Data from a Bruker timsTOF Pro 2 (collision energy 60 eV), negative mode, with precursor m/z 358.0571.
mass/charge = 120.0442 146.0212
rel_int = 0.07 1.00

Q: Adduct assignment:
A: [M+Cl]-
Q: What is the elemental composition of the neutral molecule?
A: C15H12F3N3O2
Q: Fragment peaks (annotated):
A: 146.0212 C6H3F3N-; 120.0442 C7H6NO-
Q: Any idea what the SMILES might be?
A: c1nc2c(cc1NC(=O)c1ccc(C(F)(F)F)nc1)COCC2
